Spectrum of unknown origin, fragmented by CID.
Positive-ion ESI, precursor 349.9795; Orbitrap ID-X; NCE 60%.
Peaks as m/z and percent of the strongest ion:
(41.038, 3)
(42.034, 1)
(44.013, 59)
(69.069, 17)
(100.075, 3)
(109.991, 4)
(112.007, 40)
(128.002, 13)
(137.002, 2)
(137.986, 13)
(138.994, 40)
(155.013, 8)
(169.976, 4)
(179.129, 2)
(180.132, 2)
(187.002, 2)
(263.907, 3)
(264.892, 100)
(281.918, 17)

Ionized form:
[M+H]+
What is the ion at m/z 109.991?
C6H3Cl+
Neutral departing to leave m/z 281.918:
C5H8
Which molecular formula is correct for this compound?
C12H13ClINO
Candidate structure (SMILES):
Clc1ccc(I)cc1C(=O)NC1CCCC1
Which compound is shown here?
2-chloro-N-cyclopentyl-5-iodobenzamide
